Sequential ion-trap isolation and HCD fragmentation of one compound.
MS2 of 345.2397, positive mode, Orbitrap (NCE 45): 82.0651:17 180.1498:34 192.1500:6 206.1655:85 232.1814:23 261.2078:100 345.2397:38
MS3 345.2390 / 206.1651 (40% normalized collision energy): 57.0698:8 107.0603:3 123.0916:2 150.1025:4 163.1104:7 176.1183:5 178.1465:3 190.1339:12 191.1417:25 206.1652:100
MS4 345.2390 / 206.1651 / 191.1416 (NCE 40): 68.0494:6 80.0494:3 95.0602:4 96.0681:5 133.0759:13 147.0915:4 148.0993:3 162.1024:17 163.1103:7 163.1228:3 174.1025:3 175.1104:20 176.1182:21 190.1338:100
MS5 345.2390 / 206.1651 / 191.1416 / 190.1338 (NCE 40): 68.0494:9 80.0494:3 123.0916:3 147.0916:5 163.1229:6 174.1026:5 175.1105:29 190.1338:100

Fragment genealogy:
C18H29N6O+, minus C6H9N3O gives C12H20N3+, minus CH3 gives C11H17N3+, minus H gives C11H16N3+
Q: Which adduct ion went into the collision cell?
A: [M+H]+
Q: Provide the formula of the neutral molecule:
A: C18H28N6O
Q: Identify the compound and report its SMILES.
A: c1(N2CCN(Cc3nnc(C)o3)CC2)cc(CC)nc(C(C)(C)C)n1
